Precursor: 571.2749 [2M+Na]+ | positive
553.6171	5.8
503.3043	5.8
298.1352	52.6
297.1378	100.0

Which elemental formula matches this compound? C14H18N4O2. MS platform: Bruker timsTOF Pro 2. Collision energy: 60 eV. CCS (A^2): 232.3.
